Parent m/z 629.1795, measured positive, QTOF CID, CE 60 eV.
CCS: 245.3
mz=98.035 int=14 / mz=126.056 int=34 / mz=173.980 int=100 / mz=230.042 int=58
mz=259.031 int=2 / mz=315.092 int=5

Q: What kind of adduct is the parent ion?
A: [2M+H]+
Q: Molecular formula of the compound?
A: C12H18N4O2S2
Q: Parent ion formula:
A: C24H37N8O4S4+
Q: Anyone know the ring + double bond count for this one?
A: 6
Q: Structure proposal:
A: CC(C)(C)Nc1nnc(SCC(=O)N2CCCC2=O)s1
